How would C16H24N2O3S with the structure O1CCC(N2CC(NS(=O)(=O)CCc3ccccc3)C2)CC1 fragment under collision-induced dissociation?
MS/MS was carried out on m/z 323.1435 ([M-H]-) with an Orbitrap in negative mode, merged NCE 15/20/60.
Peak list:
219.0804 (999, C8H15N2O3S-), 63.9618 (288, O2S-), 64.9697 (248, HO2S-), 323.1424 (80, C16H23N2O3S-)
